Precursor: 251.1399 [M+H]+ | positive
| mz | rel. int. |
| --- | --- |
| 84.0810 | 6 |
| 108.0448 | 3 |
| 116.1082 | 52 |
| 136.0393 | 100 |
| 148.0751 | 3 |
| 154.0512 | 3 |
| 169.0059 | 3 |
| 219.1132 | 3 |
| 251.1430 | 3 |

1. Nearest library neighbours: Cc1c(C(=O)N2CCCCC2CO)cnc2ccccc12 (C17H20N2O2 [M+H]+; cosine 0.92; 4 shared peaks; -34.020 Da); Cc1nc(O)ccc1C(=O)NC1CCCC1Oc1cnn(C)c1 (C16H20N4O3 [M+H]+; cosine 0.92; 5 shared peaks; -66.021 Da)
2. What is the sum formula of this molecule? C13H18N2O3
3. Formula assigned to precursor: C13H19N2O3+
4. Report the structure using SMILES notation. COCCN(C(=O)c1ccc(C)[nH]c1=O)C1CC1
5. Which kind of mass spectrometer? Bruker timsTOF Pro 2
6. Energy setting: 20 eV
